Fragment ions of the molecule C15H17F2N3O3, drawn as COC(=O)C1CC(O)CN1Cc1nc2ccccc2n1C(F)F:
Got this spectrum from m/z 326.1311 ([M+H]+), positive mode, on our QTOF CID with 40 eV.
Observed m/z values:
Major [> 30 %]:
130.0866 [C6H12NO2+]; 158.0816 [C7H12NO3+]
Moderate [5–30 %]:
100.0759 [C5H10NO+]; 181.0574 [C9H7F2N2+]
Minor [≤ 5 %]:
82.0651 [C5H8N+]
Ion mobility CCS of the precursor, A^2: 169.9
